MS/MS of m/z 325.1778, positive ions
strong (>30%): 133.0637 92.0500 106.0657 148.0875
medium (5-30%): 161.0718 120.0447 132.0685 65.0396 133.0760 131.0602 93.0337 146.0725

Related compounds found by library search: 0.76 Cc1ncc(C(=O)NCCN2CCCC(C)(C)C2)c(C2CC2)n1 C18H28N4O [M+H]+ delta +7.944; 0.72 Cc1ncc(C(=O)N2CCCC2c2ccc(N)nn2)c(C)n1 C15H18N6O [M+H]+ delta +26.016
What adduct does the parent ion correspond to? [M+H]+
Candidate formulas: C9H22ClFN10 (+1.2 ppm), C17H20N6O (+2.0 ppm), C13H25FN2O6 (+2.6 ppm), C22H22F2 (+4.8 ppm); 35 CHNOPSFCl formulas within 10 ppm
What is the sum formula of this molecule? C17H20N6O
Functional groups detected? amide, pyrrolidine, pyrimidine
Please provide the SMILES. Cc1ncc(C(=O)N2CCCC2c2ccc(N)nn2)c(C2CC2)n1
MS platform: Bruker timsTOF Pro 2
Collision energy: 60 eV
CCS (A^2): 182.2
